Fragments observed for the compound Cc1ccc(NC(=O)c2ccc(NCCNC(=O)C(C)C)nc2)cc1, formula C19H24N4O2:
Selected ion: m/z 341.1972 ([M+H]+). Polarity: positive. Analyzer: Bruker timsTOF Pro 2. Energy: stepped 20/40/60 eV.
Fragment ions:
114.092 59
119.061 12
120.068 8
121.040 14
147.055 6
164.082 6
228.114 10
234.124 26
254.129 72
271.156 11
323.187 28
341.198 100
